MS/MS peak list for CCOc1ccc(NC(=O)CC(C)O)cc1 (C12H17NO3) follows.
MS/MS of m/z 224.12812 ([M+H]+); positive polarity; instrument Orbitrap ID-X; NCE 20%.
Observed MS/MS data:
87.04362 4 C4H7O2+
108.04405 7 C6H6NO+
110.05959 4 C6H8NO+
136.07526 100 C8H10NO+
138.09090 57 C8H12NO+
164.07018 50 C9H10NO2+
206.11723 32 C12H16NO2+
224.12729 10 C12H18NO3+
